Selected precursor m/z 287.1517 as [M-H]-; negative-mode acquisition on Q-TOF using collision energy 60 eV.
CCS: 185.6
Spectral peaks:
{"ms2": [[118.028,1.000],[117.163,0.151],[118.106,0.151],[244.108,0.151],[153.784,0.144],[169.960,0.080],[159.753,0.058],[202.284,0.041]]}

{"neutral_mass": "288.1586", "formula": "C15H20N4O2", "groups": "urea, furan, pyrazole", "smiles": "CCC1(NC(=O)Nc2cc(-c3ccco3)nn2C)CCC1", "name": "3-(1-ethylcyclobutyl)-1-[3-(furan-2-yl)-1-methyl-1H-pyrazol-5-yl]urea"}
